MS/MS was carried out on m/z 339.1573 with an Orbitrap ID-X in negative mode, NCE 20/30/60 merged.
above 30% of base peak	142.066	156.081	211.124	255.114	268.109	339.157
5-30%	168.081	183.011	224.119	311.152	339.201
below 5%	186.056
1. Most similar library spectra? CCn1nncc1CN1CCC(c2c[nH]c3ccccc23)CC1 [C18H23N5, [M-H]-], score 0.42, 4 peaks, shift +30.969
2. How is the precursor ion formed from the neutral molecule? [M-H]-
3. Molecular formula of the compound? C17H20N6O2
4. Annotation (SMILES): Cn1nnc(CN2CCC(c3c[nH]c4ccc(C(=O)O)cc34)CC2)n1
